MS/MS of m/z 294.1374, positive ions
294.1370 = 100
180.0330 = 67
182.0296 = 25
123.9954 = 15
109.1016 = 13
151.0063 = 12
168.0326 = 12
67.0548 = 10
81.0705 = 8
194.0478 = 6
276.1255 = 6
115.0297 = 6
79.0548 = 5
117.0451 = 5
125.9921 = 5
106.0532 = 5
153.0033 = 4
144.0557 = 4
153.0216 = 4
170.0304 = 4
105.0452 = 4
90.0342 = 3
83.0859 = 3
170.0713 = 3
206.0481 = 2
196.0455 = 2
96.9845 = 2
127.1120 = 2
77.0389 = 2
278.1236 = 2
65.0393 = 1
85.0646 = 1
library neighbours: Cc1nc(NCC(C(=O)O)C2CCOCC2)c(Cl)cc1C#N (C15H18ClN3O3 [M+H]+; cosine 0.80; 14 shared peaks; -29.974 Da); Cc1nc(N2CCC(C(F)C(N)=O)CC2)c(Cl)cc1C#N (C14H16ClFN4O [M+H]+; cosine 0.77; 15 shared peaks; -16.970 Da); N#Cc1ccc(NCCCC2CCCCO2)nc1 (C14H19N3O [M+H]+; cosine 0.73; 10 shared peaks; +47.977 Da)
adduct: [M+H]+
neutral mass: 293.1295
candidate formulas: C11H21FN3O3P (-1.1 ppm), C12H23NO5S (+1.5 ppm), C15H20ClN3O (+2.2 ppm); 24 CHNOPSFCl formulas within 10 ppm
formula: C15H20ClN3O
fragments: 194.0478 C9H9ClN3+, 180.0330 C8H7ClN3+, 168.0326 C7H7ClN3+, 151.0063 C7H4ClN2+, 123.9954 C6H3ClN+, 109.1016 C8H13+, 81.0705 C6H9+, 67.0548 C5H7+
name: 5-chloro-6-[4-(2-hydroxyethyl)azepan-1-yl]-2-methylpyridine-3-carbonitrile
smiles: Cc1nc(N2CCCC(CCO)CC2)c(Cl)cc1C#N
instrument: Bruker timsTOF Pro 2
collision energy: stepped 20/40/60 eV
ccs: 166.8
